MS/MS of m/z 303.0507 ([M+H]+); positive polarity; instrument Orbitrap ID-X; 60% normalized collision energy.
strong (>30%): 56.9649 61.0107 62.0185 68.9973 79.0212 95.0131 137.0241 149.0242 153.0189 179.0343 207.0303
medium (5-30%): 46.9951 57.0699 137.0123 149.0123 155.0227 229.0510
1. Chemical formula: C15H10O7
2. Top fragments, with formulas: 179.0343 C9H7O4+; 153.0189 C7H5O4+; 149.0242 C8H5O3+
3. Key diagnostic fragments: 153.0189 = flavonoid A-ring RDA ion (1,3A+)
4. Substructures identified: phenol, benzene ring
5. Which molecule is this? Viscidulin I
6. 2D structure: c1c(O)cc2oc(-c3c(O)cccc3O)c(O)c(=O)c2c1O
